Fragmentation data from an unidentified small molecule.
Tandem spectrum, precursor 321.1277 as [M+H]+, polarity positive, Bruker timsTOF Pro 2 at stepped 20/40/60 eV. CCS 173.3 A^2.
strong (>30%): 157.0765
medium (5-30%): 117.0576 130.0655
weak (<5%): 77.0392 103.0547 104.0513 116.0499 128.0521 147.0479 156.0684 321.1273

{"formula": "C16H20N2O3S", "smiles": "O=S(=O)(CCC1CCCO1)Cc1ccn(-c2ccccc2)n1"}
